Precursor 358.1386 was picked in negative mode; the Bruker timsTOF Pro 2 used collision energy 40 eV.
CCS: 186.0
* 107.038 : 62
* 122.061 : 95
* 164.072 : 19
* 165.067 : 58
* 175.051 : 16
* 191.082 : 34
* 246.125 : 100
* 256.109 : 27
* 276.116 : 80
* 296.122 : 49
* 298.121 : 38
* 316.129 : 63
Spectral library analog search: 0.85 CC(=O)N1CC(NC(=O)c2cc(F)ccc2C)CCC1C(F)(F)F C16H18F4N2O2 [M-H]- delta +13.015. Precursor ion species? [M-H]-. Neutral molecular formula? C16H20F3N3O3. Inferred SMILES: COc1cc(C(=O)NC2CCC(C(F)(F)F)N(C(C)=O)C2)cc(C)n1.
